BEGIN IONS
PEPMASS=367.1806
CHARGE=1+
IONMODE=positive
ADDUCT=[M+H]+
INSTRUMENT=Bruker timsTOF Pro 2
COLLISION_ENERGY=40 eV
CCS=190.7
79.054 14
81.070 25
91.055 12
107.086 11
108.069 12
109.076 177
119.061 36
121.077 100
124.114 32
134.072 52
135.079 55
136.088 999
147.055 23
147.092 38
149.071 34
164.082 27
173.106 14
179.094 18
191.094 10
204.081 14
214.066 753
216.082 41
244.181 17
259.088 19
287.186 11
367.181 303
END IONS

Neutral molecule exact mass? 366.1726
Composition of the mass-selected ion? C17H27N4O3S+
Predicted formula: C17H26N4O3S
Total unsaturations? 7
Detected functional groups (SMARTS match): amide; sulfonamide; pyrazole
Top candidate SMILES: C1CC1CC1(CNC(=O)C2c3cnn(C)c3CCN2S(C)(=O)=O)CC1
